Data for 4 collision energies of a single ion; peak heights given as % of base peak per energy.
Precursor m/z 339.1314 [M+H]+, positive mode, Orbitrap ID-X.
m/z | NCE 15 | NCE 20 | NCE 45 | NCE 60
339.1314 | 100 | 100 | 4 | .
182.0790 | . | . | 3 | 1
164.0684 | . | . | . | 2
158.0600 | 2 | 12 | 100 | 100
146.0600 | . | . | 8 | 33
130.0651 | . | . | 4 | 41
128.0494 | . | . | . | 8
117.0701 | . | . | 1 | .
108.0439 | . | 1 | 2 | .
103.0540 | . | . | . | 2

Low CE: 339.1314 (C17H18F3N2O2+) most intense. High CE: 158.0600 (C10H8NO+) most intense.
1. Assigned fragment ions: 158.0600 C10H8NO+; 130.0651 C9H8N+
2. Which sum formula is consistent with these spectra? C17H17F3N2O2
3. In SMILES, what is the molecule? O=C(c1cnc2ccccc2c1)N1CCCC(O)(C(F)(F)F)CC1
